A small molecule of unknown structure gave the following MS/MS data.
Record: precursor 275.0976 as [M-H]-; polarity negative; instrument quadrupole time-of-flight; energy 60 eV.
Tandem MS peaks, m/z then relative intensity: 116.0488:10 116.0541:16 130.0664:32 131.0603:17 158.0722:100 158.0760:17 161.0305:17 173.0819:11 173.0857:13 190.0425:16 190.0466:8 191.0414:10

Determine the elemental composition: C13H16N4OS. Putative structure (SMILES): CCC(Sc1nnc(-c2ccc(C)cc2)[nH]1)C(N)=O. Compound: 2-{[5-(4-methylphenyl)-4H-1,2,4-triazol-3-yl]sulfanyl}butanamide.
